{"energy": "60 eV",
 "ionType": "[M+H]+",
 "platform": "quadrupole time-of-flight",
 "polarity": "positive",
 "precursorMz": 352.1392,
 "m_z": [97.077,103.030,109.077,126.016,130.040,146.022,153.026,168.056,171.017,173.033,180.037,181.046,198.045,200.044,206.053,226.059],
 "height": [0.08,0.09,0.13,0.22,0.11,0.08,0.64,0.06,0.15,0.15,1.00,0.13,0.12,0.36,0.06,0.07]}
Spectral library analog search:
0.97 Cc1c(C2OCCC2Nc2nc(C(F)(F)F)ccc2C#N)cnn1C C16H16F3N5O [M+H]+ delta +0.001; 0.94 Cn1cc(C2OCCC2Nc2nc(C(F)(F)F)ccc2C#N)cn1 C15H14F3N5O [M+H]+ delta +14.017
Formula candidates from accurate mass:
C16H16F3N5O (+3.5 ppm), C15H20F3NO5 (+7.3 ppm), C12H19F2N5O5 (-10.0 ppm); 66 CHNOPSFCl formulas within 10 ppm
Q: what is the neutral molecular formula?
C16H16F3N5O
Annotated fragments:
200.044 C8H5F3N3+, 180.037 C8H4F2N3+, 173.033 C7H4F3N2+, 171.017 C7H2F3N2+, 153.026 C7H3F2N2+, 130.040 C7H4N3+, 126.016 C6H2F2N+, 109.077 C6H9N2+
Structural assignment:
Cc1nn(C)cc1C1OCCC1Nc1nc(C(F)(F)F)ccc1C#N
So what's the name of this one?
2-{[(2R,3S)-2-(1,3-dimethyl-1H-pyrazol-4-yl)oxolan-3-yl]amino}-6-(trifluoromethyl)pyridine-3-carbonitrile
